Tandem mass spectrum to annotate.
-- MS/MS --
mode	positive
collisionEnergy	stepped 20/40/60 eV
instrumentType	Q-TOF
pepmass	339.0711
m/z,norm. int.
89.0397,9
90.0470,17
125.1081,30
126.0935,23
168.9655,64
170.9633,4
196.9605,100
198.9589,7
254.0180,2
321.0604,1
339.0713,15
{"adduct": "[M+H]+", "formula": "C15H19BrN2O2", "smiles": "Cc1c(Br)cccc1C(=O)NC(C)CN1CCCC1=O"}
